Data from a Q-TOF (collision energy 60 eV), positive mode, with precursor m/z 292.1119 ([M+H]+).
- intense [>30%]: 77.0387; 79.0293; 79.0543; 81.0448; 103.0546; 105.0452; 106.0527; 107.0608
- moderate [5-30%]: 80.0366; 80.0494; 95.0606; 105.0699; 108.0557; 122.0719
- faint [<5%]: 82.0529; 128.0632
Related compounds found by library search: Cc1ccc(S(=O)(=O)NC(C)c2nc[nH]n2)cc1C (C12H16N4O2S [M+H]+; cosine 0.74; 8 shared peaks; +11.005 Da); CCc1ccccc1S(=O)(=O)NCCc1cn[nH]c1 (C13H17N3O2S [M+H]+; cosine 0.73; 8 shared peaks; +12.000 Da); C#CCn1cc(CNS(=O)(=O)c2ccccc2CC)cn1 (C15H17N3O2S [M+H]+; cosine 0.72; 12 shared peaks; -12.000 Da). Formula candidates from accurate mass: C14H17N3O2S (+1.6 ppm), C19H14FNO (-4.5 ppm), C16H15F2NO2 (-8.5 ppm); 36 CHNOPSFCl formulas within 10 ppm. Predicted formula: C14H17N3O2S. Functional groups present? sulfonamide; benzene ring. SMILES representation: CC(NS(=O)(=O)c1ccccc1CC)c1cnccn1.
